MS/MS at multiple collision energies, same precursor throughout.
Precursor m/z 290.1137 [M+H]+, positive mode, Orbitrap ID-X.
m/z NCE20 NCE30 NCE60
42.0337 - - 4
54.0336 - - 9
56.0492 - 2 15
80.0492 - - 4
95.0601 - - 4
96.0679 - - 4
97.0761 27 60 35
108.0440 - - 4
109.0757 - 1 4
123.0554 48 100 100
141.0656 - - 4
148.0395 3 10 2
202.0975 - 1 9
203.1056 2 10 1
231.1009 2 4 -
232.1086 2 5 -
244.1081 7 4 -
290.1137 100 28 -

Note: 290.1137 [C14H16N3O4+] is the top peak at low CE, replaced by 123.0554 [C6H7N2O+] once the energy is high.
Dominant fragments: 148.0395 C8H6NO2+, 123.0554 C6H7N2O+, 97.0761 C5H9N2+
MolecularFormula: C14H15N3O4
Elucidated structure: Cc1cc(C(=O)Nc2cccc(OCC(=O)O)c2)n(C)n1
